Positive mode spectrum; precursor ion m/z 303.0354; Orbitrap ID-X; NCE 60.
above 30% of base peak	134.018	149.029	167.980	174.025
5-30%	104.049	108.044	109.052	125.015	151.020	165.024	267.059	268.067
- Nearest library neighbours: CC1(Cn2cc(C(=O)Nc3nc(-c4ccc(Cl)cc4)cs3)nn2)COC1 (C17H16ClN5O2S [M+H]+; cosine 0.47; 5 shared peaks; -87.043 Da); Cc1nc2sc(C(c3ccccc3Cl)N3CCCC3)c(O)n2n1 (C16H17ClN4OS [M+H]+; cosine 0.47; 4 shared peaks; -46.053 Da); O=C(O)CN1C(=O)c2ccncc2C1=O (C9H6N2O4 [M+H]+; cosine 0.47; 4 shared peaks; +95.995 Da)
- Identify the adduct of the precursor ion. [M+H]+
- Calc. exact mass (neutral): 302.0281
- Formula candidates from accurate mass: C15H11ClN2OS (+0.2 ppm), C8H10F3N2O5P (+0.6 ppm), C10H8F2N4O3S (-1.3 ppm), C10H14ClF2O4P (-1.7 ppm), C12H6N4O6 (-2.0 ppm); 31 CHNOPSFCl formulas within 5 ppm
- Which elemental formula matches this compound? C15H11ClN2OS
- Parent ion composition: C15H12ClN2OS+
- Main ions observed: 268.067 C15H12N2OS+; 267.059 C15H11N2OS+; 174.025 C9H6N2S+; 125.015 C7H6Cl+; 108.044 C6H6NO+
- Neutral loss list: Cl (a chlorine radical) to 268.067, ClH (hydrogen chloride) to 267.059
- Diagnostic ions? 125.015 = chlorobenzyl
- Compound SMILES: Oc1ccc(Nc2nc(-c3ccc(Cl)cc3)cs2)cc1
- Compound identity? SKI II
